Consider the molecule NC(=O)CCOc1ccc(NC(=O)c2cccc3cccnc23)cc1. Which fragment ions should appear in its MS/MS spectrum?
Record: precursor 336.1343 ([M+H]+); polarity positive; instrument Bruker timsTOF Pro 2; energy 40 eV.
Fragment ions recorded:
128.0501 [0.28] 156.0452 [1.00] 247.0871 [0.15] 318.1242 [0.09]
